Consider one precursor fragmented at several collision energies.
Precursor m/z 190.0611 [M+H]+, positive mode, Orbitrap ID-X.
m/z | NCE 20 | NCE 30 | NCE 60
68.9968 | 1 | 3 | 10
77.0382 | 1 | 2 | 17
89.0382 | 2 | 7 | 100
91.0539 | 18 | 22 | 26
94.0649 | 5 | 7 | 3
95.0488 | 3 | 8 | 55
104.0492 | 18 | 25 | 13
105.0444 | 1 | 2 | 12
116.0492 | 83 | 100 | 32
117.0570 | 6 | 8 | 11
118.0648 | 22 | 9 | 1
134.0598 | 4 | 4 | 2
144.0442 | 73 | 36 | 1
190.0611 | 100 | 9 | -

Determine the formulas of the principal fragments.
77.0382 C6H5+
Neutral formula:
C9H7N3O2
Propose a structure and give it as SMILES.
c1cccc(-n2cc(C(=O)O)nn2)c1
